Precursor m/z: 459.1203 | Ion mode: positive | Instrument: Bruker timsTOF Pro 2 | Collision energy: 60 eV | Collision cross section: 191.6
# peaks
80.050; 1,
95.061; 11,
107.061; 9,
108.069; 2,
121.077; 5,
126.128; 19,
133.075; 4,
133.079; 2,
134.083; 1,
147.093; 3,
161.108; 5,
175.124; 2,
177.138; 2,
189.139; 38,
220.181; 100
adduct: [M+H]+
formula: C22H24BrFN4O
groups: amide; benzene ring; pyridine; indole; piperidine; aryl fluoride; aryl bromide
smiles: CN(CCC1CCN(c2ccncc2)CC1)C(=O)c1cc2c(F)cc(Br)cc2[nH]1
name: 6-bromo-4-fluoro-N-methyl-N-{2-[1-(pyridin-4-yl)piperidin-4-yl]ethyl}-1H-indole-2-carboxamide
